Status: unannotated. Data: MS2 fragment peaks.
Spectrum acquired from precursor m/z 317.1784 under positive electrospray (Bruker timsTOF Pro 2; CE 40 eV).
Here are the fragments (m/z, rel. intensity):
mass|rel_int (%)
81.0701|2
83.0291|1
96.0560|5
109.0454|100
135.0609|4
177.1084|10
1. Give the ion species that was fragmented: [M+H]+
2. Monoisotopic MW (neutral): 316.1699
3. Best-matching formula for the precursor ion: C17H22FN4O+
4. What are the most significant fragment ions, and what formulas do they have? 177.1084 C12H14F+; 135.0609 C9H8F+; 109.0454 C7H6F+; 96.0560 C4H6N3+
5. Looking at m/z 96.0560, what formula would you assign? C4H6N3+
6. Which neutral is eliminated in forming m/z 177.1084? C5H8N4O
7. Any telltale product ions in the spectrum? 109.0454 = fluorobenzyl
8. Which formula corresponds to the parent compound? C17H21FN4O
9. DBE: 9
10. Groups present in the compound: amide, benzene ring, aryl fluoride
11. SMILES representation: Fc1ccc(C2(C(=O)NC(C)c3nc[nH]n3)CCCCC2)cc1
